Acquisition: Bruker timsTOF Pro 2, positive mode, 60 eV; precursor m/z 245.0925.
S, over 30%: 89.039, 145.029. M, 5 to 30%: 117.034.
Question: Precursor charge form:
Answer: [M+H]+
Question: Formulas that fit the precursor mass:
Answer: C13H12N2O3 (+1.8 ppm), C9H16F3O2P (+5.0 ppm), C7H13N6O2P (+6.0 ppm), C8H18FO5P (-9.7 ppm); 21 CHNOPSFCl formulas within 10 ppm
Question: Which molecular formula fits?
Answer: C13H12N2O3
Question: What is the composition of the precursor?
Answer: C13H13N2O3+
Question: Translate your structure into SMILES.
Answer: O=C1CN(C(=O)c2coc3ccccc23)CCN1
